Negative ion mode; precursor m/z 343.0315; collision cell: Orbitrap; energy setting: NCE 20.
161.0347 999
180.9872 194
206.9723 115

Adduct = [M-H]-
Candidate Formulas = C17H13ClN2O2S (+0.4 ppm), C12H10F2N4O4S (-0.9 ppm), C15H9FN4O3S (+2.4 ppm), C11H14F2O8S (+3.0 ppm); 69 CHNOPSFCl formulas within 5 ppm
Formula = C17H13ClN2O2S
Smiles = Cc1ccc2c(Cl)c(C(=O)Nc3ccc(C(N)=O)cc3)sc2c1
